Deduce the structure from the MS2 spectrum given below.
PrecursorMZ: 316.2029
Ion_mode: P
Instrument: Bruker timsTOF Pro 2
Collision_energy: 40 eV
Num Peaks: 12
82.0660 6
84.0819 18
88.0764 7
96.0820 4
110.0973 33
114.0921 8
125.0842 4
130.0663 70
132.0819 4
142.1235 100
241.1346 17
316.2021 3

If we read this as [M+H]+, the neutral should be 316.2029 - 1.0073 = 315.1956 Da.
Against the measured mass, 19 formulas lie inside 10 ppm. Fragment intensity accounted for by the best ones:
C9H27FN7O2P +2.7 ppm, 83%
C18H25N3O2 +3.0 ppm, 100%
C11H22FN9O +7.9 ppm, 74%
On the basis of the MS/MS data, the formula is C18H25N3O2 (+3.0 ppm; 8 rings and double bonds).
Subformula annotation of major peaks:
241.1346 C15H17N2O+, loss of C3H9NO
142.1235 C8H16NO+, loss of C10H10N2O
130.0663 C9H8N+, loss of C9H18N2O2
110.0973 C7H12N+, loss of C11H14N2O2
84.0819 C5H10N+, loss of C13H16N2O2; tetrahydropyridinium (piperidine type)
Substructure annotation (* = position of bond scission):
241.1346 *CCCC(C*)NC(=O)Cn1ccc2ccccc21
142.1235 *C1CCCN(CCOC)C1
130.0663 *Cn1ccc2ccccc21
110.0973 *CCN1CCCC(*)C1
Best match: 2-(1H-indol-1-yl)-N-[1-(2-methoxyethyl)piperidin-3-yl]acetamide (C18H25N3O2), SMILES COCCN1CCCC(NC(=O)Cn2ccc3ccccc32)C1
